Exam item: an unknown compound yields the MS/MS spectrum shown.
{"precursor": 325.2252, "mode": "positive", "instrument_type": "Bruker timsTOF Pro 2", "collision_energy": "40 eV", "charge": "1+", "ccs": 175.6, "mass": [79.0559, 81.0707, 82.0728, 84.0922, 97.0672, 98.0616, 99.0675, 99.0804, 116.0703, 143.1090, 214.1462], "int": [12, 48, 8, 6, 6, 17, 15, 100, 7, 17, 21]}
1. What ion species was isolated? [M+NH4]+
2. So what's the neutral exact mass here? 307.1930
3. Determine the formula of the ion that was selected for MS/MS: C13H33N4O3S+
4. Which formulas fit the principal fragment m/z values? 99.0804 C6H11O+; 98.0616 C5H8NO+; 81.0707 C6H9+
5. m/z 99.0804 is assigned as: C6H11O+
6. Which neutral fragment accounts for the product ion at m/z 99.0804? C7H22N4O2S
7. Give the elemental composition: C13H29N3O3S
8. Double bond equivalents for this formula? 1
9. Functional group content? methoxy; tertiary amine; sulfonamide; piperazine
10. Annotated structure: COCC(CN1CCN(S(=O)(=O)N(C)C)CC1)C(C)C
